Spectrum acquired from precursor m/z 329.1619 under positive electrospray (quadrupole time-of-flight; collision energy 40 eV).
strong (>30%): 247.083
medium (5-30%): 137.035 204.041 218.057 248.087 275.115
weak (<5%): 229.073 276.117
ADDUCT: [M+H]+
FRAGMENTS: 275.115 C13H15N4O3+, 247.083 C11H11N4O3+, 137.035 C6H5N2O2+
FORMULA: C17H20N4O3
SMILES: CNC(=O)C1(c2nc(-c3ccc(OCC4CC4)nc3)no2)CCC1
